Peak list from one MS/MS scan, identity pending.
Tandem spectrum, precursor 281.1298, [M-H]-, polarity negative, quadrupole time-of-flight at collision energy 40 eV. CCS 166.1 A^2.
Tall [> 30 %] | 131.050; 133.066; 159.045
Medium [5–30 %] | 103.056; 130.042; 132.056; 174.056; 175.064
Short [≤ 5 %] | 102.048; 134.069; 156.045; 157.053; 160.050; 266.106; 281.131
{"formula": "C17H18N2O2", "smiles": "CC(NC(=O)C1CCc2cccc(O)c21)c1ccncc1", "name": "7-hydroxy-N-[(1R)-1-(pyridin-4-yl)ethyl]-2,3-dihydro-1H-indene-1-carboxamide"}
